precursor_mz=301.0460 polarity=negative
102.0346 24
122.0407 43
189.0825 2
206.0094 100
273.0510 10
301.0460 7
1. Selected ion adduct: [M-H]-
2. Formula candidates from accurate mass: C12H12F2N2O3S (-1.3 ppm), C8H16Cl2N4O4 (-5.2 ppm), C12H15FN2O2S2 (-8.7 ppm); 64 CHNOPSFCl formulas within 10 ppm
3. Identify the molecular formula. C12H12F2N2O3S
4. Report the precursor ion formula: C12H11F2N2O3S-
5. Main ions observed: 273.0510 C11H11F2N2O2S-, 206.0094 C7H6F2NO2S-
6. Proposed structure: O=S(=O)(NCCc1cnoc1)c1ccc(C(F)F)cc1
7. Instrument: Bruker timsTOF Pro 2
8. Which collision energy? 20/40/60 eV combined
9. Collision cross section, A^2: 232.6
